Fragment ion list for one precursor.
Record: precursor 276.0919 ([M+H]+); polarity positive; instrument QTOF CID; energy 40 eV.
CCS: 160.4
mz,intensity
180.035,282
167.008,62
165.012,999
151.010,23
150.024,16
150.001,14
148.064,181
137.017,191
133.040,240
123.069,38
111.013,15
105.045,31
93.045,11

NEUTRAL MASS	275.0841
PRECURSOR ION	C12H14N5OS+
FORMULA	C12H13N5OS
RDBE	9
GROUPS	methoxy; nitrile; thioether; benzene ring
SMILES	COc1ccc(-n2nnnc2SCCCC#N)cc1
NAME	4-{[1-(4-methoxyphenyl)-1H-1,2,3,4-tetrazol-5-yl]sulfanyl}butanenitrile
